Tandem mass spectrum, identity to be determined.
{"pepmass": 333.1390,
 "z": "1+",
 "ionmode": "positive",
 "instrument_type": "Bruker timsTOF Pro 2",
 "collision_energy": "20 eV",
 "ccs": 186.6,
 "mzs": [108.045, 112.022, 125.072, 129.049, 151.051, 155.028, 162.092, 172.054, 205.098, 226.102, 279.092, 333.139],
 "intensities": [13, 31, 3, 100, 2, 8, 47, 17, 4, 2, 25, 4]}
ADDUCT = [M+H]+
FORMULA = C16H20N4O2S
SMILES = Cc1nc(CNC(=O)NCc2ccc(OCC3CC3)nc2)cs1
